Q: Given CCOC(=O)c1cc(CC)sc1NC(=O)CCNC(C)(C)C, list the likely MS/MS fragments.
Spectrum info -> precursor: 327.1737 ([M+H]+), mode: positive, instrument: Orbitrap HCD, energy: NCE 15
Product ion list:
> 30 %	271.1112 / 327.1736
5–30 %	86.0962 / 154.0319 / 196.0425 / 200.0738 / 225.0693
≤ 5 %	202.1226 / 242.0843 / 281.1321
